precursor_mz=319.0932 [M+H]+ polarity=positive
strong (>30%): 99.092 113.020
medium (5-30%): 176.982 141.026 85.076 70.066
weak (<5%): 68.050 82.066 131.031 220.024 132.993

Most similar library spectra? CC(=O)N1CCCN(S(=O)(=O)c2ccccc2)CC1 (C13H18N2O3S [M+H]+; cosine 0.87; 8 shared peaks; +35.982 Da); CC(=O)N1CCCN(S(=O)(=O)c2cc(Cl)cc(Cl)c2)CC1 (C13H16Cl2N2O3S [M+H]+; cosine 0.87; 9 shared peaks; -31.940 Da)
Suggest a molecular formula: C13H16F2N2O3S
Which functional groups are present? amide, sulfonamide, benzene ring, aryl fluoride
Structure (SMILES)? CC(=O)N1CCCN(S(=O)(=O)c2cc(F)cc(F)c2)CC1
MS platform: Bruker timsTOF Pro 2
Energy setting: 60 eV
Collision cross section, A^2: 164.4
